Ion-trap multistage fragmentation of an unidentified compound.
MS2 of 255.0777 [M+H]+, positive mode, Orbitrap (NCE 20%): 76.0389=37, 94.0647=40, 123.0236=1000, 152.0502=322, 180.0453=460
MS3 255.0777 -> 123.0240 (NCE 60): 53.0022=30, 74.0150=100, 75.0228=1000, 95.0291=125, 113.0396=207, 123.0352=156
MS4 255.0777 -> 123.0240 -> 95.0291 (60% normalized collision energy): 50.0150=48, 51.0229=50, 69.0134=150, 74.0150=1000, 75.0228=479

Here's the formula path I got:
C11H12FN2O4+ -(C4H8N2O3)-> C7H4FO+ -(CO)-> C6H4F+
1. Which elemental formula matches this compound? C11H11FN2O4
2. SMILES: O=C(O)CNC(=O)CNC(=O)c1ccc(F)cc1
